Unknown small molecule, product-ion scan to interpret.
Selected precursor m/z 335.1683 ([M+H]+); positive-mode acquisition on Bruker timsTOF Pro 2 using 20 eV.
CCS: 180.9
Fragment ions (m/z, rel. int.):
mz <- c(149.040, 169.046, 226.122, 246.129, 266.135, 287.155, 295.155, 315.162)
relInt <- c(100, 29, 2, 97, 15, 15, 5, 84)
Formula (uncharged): C17H20F2N4O. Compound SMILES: C(C1CCCN(C(=O)c2ccc(C(C)(F)F)cc2)C1)n1ccnn1.
